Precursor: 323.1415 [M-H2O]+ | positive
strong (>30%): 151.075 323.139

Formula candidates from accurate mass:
C22H19N3O (-0.6 ppm), C14H29ClNO4P (+1.0 ppm), C12H25F2N5S2 (+2.0 ppm), C11H24FN5O4S (-2.0 ppm), C15H16FN9 (+3.9 ppm); 23 CHNOPSFCl formulas within 5 ppm
What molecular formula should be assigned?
C22H19N3O
Which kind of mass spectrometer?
Orbitrap ID-X
Energy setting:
NCE 20%
